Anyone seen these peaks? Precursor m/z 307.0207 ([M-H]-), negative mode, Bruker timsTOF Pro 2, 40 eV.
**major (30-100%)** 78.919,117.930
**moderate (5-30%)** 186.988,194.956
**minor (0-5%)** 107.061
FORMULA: C12H13BrN4O
SMILES: Brc1c(C(C)C)n[nH]c1C(=O)Nc1ccncc1
NAME: 4-bromo-3-(propan-2-yl)-N-(pyridin-4-yl)-1H-pyrazole-5-carboxamide
